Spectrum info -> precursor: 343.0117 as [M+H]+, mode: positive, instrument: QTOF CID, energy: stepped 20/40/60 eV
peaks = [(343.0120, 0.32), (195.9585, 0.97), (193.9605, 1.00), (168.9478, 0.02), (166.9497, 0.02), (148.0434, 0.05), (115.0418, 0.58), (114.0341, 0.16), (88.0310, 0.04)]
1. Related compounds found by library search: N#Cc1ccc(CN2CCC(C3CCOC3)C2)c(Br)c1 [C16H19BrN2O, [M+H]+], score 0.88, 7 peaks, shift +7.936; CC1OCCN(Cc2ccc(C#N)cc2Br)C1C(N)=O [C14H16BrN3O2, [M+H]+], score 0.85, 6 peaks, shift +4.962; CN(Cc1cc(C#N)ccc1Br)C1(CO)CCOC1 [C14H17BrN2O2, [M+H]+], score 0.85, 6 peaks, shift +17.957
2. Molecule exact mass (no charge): 342.0038
3. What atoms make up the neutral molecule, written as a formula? C13H15BrN2O2S
4. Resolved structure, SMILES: CN(Cc1cc(C#N)ccc1Br)C1CCS(=O)(=O)C1
